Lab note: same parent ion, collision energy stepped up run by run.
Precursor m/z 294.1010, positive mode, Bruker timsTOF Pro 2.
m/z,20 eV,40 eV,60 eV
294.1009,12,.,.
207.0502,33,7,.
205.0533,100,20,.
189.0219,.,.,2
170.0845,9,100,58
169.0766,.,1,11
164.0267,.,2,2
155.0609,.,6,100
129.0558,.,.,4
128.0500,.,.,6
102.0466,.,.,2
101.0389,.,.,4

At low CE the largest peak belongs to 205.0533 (C11H10ClN2+); by high CE, 155.0609 (C10H7N2+) is largest.
adduct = [M+H]+
fragments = 205.0533 C11H10ClN2+; 170.0845 C11H10N2+; 169.0766 C11H9N2+; 155.0609 C10H7N2+
formula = C14H16ClN3O2
smiles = COCC(=O)NC(c1ccc(Cl)cc1)c1nccn1C
